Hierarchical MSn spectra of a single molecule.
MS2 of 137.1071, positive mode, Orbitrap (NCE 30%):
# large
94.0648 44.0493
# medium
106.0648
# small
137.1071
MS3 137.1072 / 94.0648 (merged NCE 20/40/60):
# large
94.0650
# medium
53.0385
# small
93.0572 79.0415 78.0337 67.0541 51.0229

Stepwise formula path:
C8H13N2+, minus C2H5N gives C6H8N+
Give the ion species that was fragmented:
[M+H]+
Empirical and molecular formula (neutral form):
C8H12N2
Structure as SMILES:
c1cccnc1CCNC
Which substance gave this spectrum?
betahistine
Has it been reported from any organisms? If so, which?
Caenorhabditis elegans
